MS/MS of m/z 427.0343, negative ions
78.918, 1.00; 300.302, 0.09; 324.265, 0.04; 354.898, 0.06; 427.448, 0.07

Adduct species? [M-H]-. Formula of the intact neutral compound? C17H21BrN2O4S. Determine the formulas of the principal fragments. 78.918 Br-. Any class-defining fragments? 78.918 = bromide. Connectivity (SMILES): CCS(=O)(=O)N1CCC(NC(=O)C2=Cc3cc(Br)ccc3OC2)CC1. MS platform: Bruker timsTOF Pro 2. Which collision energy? stepped 20/40/60 eV. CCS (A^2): 213.6.
